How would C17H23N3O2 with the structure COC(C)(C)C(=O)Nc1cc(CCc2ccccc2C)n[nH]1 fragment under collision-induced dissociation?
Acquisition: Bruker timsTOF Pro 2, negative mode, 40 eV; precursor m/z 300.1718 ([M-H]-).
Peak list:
strong (>30%): 163.075 268.145 226.099 195.100
medium (5-30%): 121.028 148.052 200.120 300.173
weak (<5%): 164.073 212.120
Ion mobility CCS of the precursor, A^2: 205.1
